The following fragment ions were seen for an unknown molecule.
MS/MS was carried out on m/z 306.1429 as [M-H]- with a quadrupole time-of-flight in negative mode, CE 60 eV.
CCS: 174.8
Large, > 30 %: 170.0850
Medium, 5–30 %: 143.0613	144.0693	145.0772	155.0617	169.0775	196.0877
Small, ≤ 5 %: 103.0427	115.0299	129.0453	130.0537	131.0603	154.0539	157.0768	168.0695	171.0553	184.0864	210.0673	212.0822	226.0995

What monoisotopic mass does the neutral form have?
307.1496
Assign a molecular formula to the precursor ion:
C16H18F2N3O-
Which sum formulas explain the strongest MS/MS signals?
170.0850 C11H10N2-, 169.0775 C11H9N2-, 144.0693 C9H8N2-
What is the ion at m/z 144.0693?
C9H8N2-
Which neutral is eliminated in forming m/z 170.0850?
C5H8F2NO
Molecular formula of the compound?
C16H19F2N3O
rdbe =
8
Identify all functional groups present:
amide, pyridine, imidazole
Structure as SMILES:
Cc1c(C(=O)NCCC(C)(F)F)ccc2cnc(C3CC3)n12
Putative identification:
3-cyclopropyl-N-(3,3-difluorobutyl)-5-methylimidazo[1,5-a]pyridine-6-carboxamide
